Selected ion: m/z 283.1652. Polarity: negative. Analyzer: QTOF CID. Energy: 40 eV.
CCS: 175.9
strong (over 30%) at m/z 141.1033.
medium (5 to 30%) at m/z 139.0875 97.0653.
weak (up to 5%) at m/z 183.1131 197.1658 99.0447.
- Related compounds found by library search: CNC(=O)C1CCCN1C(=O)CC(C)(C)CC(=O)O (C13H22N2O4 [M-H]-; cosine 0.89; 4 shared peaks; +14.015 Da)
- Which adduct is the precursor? [M-H]-
- Candidate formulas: C14H27ClF2O (+2.2 ppm), C14H24N2O4 (-4.0 ppm), C15H20N6 (-8.7 ppm); 14 CHNOPSFCl formulas within 10 ppm
- Top-ranked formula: C14H24N2O4
- Annotated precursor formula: C14H23N2O4-
- Label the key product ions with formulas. 141.1033 C7H13N2O-, 139.0875 C7H11N2O-, 97.0653 C6H9O-
- List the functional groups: carboxylic acid; amide; piperidine
- Library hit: 5-(3-acetamidopiperidin-1-yl)-3,3-dimethyl-5-oxopentanoic acid
- SMILES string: C1(NC(C)=O)CCCN(C(=O)CC(C)(C)CC(=O)O)C1
